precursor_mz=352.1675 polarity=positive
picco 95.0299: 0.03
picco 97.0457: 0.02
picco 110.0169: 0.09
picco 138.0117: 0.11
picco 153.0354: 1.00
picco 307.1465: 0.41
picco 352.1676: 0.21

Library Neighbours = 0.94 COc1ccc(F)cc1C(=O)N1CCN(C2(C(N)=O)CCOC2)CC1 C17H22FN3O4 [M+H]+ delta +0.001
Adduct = [M+H]+
Neutral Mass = 351.1594
Formula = C17H22FN3O4
Precursor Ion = C17H23FN3O4+
Fragments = 307.1465 C16H20FN2O3+; 153.0354 C8H6FO2+; 95.0299 C6H4F+
Neutral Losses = CH3NO (formamide (or NH3 + CO)) to 307.1465
Groups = amide; methoxy; tertiary amine; benzene ring; piperazine; aryl fluoride
Smiles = COc1cccc(F)c1C(=O)N1CCN(C2(C(N)=O)CCOC2)CC1
Name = 3-[4-(2-fluoro-6-methoxybenzoyl)piperazin-1-yl]oxolane-3-carboxamide
Instrument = Bruker timsTOF Pro 2
Collision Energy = 20/40/60 eV combined
Ccs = 182.2
